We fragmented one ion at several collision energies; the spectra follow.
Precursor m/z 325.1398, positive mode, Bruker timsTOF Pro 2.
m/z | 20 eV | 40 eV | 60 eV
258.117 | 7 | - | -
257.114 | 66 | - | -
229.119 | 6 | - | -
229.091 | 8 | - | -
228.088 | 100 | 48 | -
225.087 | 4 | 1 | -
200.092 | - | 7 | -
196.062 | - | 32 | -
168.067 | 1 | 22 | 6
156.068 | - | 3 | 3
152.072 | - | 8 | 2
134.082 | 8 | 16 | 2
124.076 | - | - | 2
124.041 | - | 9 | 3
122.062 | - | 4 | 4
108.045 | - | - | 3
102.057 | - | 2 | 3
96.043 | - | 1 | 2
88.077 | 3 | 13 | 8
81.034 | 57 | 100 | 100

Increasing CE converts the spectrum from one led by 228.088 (C10H14NO5+) to one led by 81.034 (C5H5O+).
{"adduct": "[M+H]+", "fragments": "257.114 C11H17N2O5+; 228.088 C10H14NO5+; 196.062 C9H10NO4+; 168.067 C8H10NO3+; 134.082 C5H12NO3+; 88.077 C4H10NO+; 81.034 C5H5O+", "formula": "C15H20N2O6", "smiles": "O(C)CCN(CC(=O)O)C(=O)C1CC(=O)N(Cc2ccco2)C1"}
